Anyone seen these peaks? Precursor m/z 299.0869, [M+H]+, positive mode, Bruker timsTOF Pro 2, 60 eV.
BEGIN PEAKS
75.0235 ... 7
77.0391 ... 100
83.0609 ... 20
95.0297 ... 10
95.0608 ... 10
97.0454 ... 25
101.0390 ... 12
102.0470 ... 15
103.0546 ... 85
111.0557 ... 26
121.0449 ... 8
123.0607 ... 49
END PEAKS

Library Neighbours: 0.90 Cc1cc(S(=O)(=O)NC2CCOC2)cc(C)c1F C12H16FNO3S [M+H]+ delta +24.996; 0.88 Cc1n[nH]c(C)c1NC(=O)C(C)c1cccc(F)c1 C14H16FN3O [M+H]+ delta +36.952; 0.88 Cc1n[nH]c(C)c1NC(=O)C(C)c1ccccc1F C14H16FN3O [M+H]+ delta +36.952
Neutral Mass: 298.0787
Formula: C13H15FN2O3S
Fragments: 123.0607 C8H8F+; 103.0546 C8H7+; 77.0391 C6H5+
Diagnostic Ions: 77.0391 = phenyl
Groups: sulfonamide, benzene ring, aryl fluoride
Smiles: Cc1cc(S(=O)(=O)NCCc2cnoc2)cc(C)c1F
Name: 4-fluoro-3,5-dimethyl-N-[2-(1,2-oxazol-4-yl)ethyl]benzene-1-sulfonamide
